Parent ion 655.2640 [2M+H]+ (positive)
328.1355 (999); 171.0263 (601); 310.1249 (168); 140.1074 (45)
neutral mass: 327.1282
formula: C16H19F2NO4
fragments: 328.1355 C16H20F2NO4+, 310.1249 C16H18F2NO3+, 140.1074 C8H14NO+
groups: carboxylic acid; amide; benzene ring; piperidine
smiles: C(CC(=O)O)C1CCCCN1C(=O)c1cccc(OC(F)F)c1
name: 3-{1-[3-(difluoromethoxy)benzoyl]piperidin-2-yl}propanoic acid
instrument: Bruker timsTOF Pro 2
collision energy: 40 eV
ccs: 234.7
